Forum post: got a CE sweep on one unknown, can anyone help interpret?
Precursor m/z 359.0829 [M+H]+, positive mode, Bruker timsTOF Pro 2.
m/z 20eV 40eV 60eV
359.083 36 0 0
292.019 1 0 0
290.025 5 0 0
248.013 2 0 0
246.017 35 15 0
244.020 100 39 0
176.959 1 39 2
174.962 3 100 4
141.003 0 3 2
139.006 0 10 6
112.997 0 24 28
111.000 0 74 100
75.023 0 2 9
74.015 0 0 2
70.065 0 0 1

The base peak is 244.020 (C10H11ClNO2S+) when the collision energy is low and 111.000 (C6H4Cl+) when it is high.
Formula: C15H19ClN2O4S
Smiles: O=C(C1CCCN1S(=O)(=O)c1ccc(Cl)cc1)N1CCOCC1
